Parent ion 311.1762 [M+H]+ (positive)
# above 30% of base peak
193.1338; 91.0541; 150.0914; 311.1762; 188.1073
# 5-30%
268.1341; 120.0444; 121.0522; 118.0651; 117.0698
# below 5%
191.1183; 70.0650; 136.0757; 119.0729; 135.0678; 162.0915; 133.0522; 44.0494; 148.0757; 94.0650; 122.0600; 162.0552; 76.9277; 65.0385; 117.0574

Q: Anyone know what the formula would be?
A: C19H22N2O2
Q: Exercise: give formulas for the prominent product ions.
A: 193.1338 C11H17N2O+, 150.0914 C9H12NO+, 91.0541 C7H7+
Q: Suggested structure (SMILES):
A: N1(c2ccccc2OC)CCN(C(=O)Cc2ccccc2)CC1
Q: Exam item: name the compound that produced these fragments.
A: PTGR2-IN-1
Q: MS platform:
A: Orbitrap ID-X
Q: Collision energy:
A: stepped or merged NCE 20/30/60
